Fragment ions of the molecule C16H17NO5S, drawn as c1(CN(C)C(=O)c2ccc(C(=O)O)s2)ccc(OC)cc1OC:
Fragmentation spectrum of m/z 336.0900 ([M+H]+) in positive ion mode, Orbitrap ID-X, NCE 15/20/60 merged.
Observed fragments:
m=78.046 h=2
m=91.054 h=18
m=95.049 h=6
m=110.990 h=3
m=121.065 h=38
m=139.075 h=7
m=151.075 h=100
m=154.980 h=13
m=198.022 h=5
